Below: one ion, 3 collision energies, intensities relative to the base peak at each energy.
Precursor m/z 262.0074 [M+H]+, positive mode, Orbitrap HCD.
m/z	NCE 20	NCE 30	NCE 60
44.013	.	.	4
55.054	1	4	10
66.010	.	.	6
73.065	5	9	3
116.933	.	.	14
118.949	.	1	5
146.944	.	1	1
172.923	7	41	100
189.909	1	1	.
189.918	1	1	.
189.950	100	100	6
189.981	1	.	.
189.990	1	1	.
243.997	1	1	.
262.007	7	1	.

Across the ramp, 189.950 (C5H5BrNO2+) is the base peak at the low end and 172.923 (C5H2BrO2+) at the high end.
Annotated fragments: 189.950 C5H5BrNO2+; 172.923 C5H2BrO2+; 116.933 C3H2Br+; 55.054 C4H7+. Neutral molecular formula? C9H12BrNO3. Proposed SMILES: CC(C)(CO)NC(=O)c1ccc(Br)o1.
